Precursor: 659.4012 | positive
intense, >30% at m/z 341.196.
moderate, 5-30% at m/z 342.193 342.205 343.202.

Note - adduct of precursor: [2M+Na]+. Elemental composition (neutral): C17H26N4O2. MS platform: Bruker timsTOF Pro 2. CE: 20 eV. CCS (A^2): 273.7.
